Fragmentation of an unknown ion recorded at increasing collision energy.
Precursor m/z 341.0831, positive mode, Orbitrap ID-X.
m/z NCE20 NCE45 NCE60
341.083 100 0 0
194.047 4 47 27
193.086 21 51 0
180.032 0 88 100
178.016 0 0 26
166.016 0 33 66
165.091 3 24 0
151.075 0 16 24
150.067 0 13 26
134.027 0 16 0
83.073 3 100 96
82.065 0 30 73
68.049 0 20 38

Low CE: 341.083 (C14H18ClN4O2S+) most intense. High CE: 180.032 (C8H7ClN3+) most intense.
{"adduct": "[M+H]+", "fragments": "194.047 C9H9ClN3+; 180.032 C8H7ClN3+; 178.016 C8H5ClN3+; 166.016 C7H5ClN3+; 134.027 C4H8NO2S+; 83.073 C5H9N+; 82.065 C5H8N+; 68.049 C4H6N+", "formula": "C14H17ClN4O2S", "name": "5-chloro-6-[4-(cyclopropanesulfonyl)-1,4-diazepan-1-yl]pyridine-3-carbonitrile", "smiles": "N#Cc1cnc(N2CCCN(S(=O)(=O)C3CC3)CC2)c(Cl)c1"}
